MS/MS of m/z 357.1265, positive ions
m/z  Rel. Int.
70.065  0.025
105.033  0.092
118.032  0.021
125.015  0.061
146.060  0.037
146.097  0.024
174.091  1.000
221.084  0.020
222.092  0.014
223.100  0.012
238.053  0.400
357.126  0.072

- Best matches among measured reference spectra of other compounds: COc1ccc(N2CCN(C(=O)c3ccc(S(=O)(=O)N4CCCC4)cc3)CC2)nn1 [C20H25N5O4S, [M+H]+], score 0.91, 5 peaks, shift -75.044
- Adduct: [M+H]+
- Give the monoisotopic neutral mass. 356.1195
- Which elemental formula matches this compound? C19H20N2O3S
- Main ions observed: 238.053 C11H12NO3S+, 146.060 C9H8NO+, 105.033 C7H5O+
- Can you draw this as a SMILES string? O=C(c1ccc(S(=O)(=O)N2CCCC2)cc1)N1CCc2ccccc21
- Instrument: Orbitrap ID-X
- Which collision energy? NCE 45
